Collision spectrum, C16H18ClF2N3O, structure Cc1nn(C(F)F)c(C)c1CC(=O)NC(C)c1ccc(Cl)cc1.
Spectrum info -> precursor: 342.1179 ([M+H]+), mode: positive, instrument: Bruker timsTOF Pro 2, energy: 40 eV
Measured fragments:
77.0399, 3 / 103.0552, 35 / 109.0767, 12 / 119.0570, 3 / 136.0877, 2 / 137.0716, 4 / 139.0316, 100 / 154.0987, 4 / 159.0741, 19 / 167.0621, 2 / 184.0888, 9 / 187.0687, 5 / 204.0949, 7 / 292.1215, 3 / 342.1189, 12
